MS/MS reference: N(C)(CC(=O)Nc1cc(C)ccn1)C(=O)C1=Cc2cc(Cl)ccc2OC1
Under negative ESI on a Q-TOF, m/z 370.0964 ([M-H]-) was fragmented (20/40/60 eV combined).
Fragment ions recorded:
96.0453,0.17
107.0619,0.41
126.9955,0.30
140.0028,0.17
178.0984,0.08
230.0944,0.39
236.0487,0.56
262.0284,1.00
CCS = 191.2
